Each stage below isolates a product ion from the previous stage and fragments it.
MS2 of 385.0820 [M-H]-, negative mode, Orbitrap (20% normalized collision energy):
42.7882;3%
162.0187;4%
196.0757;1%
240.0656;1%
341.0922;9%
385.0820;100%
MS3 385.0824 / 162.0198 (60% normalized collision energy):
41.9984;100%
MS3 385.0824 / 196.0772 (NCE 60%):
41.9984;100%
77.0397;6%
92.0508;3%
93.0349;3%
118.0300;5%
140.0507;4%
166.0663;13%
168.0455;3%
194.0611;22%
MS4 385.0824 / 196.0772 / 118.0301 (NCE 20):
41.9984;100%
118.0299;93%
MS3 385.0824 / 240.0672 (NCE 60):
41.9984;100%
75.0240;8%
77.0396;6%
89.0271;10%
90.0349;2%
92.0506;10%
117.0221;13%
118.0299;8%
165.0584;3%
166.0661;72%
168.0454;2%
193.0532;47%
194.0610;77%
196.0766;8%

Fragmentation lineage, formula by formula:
C22H13N2O5-, minus C14H9NO2 gives C8H4NO3-
C22H13N2O5-, minus C9H3NO4 gives C13H10NO-, minus C6H6 gives C7H4NO-
C22H13N2O5-, minus C8H3NO2 gives C14H10NO3-
{"formula": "C22H14N2O5", "smiles": "O=C(O)c1cccc(NC(=O)c2ccc3c(c2)C(=O)N(c2ccccc2)C3=O)c1", "name": "3-{[(1,3-dioxo-2-phenyl-2,3-dihydro-1H-isoindol-5-yl)carbonyl]amino}benzoic acid"}
